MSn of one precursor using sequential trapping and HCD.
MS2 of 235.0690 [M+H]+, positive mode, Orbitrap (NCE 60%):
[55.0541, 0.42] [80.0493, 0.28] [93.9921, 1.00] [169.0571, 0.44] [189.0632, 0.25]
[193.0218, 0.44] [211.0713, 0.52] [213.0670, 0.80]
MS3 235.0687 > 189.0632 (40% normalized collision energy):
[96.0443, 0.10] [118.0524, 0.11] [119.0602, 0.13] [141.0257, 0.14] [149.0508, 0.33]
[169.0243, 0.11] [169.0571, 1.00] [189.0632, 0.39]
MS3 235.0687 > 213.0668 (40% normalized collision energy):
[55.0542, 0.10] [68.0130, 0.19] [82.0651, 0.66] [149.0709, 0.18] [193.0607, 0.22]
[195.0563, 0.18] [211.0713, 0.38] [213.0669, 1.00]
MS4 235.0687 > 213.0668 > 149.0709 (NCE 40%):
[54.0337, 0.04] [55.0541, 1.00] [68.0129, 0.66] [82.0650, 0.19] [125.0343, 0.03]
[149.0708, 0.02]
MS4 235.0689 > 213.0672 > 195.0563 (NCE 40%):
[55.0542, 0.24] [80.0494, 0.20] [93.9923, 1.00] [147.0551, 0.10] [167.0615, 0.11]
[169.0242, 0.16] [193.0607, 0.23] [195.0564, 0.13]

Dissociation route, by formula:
C9H10F3N2O2+ -(CH2O2)-> C8H8F3N2+
{"formula": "C9H9F3N2O2", "smiles": "O=C(O)c1c(C(F)(F)F)nc2n1CCCC2"}
